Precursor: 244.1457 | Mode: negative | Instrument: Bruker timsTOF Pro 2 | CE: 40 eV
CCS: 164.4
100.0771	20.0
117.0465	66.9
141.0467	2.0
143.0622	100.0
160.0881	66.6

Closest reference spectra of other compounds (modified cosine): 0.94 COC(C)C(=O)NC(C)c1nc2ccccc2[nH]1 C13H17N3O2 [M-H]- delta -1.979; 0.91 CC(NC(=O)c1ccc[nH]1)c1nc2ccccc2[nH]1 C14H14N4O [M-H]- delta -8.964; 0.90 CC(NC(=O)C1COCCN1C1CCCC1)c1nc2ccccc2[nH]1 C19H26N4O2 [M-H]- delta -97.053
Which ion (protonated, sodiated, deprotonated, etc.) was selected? [M-H]-
Monoisotopic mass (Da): 245.1528
Formula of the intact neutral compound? C14H19N3O
Identify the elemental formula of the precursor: C14H18N3O-
RDBE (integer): 7
Does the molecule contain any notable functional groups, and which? amide, benzene ring, imidazole
What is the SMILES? CCCCC(=O)NC(C)c1nc2ccccc2[nH]1
